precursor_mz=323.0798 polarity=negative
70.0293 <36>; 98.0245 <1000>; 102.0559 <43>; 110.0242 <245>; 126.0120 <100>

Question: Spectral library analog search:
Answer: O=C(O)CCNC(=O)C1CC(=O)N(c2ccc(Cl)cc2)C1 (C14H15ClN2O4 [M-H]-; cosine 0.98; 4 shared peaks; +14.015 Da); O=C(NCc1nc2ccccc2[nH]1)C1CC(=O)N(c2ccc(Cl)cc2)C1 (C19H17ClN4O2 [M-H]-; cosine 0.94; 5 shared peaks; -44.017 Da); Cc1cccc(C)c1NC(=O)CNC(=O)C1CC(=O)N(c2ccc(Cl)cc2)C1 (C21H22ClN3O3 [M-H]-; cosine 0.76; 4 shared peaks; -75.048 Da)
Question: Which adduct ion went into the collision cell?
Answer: [M-H]-
Question: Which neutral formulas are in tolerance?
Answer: C9H18ClN6O3P (+1.3 ppm), C15H17ClN2O4 (-1.9 ppm), C16H12N4O4 (+3.8 ppm), C11H18FN2O6P (-4.9 ppm), C12H14FN6O2P (-9.0 ppm); 74 CHNOPSFCl formulas within 10 ppm
Question: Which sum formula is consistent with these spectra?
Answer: C15H17ClN2O4
Question: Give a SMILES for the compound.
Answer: CC(CNC(=O)C1CC(=O)N(c2ccccc2Cl)C1)C(=O)O
Question: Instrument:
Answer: Bruker timsTOF Pro 2
Question: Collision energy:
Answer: 40 eV
Question: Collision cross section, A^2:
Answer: 186.5
